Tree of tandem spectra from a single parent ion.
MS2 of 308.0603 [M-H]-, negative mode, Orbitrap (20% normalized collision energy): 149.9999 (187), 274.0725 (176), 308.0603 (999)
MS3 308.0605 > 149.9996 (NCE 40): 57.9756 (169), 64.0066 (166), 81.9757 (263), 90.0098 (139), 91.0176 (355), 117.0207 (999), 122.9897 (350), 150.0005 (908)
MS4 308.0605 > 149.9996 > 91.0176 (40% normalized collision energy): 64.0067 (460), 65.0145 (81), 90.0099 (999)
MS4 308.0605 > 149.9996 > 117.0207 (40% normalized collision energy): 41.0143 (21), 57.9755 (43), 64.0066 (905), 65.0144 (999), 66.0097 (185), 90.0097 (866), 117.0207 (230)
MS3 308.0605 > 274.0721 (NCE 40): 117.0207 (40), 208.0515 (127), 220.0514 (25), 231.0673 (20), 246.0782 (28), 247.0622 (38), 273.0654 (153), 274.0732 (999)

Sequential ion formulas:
C15H10N5OS- -(C10H8NO)-> C5H2N4S- -(CHNS)-> C4HN3-
C15H10N5OS- -(C10H8NO)-> C5H2N4S- -(HS)-> C5HN4-
C15H10N5OS- -(H2S)-> C15H8N5O-
formula: C15H11N5OS
smiles: Oc1cc(CSc2ncnc3nc[nH]c23)c2ccccc2n1
